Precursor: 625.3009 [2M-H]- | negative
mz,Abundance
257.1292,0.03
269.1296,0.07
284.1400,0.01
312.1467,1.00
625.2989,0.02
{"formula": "C16H19N5O2", "fragments": "312.1467 C16H18N5O2-", "groups": "amide; benzene ring", "smiles": "O=C(Nc1ccc(Cc2nnn[nH]2)cc1)C1CC12CCOCC2", "instrument": "Bruker timsTOF Pro 2", "collision_energy": "stepped 20/40/60 eV", "ccs": "241.3"}
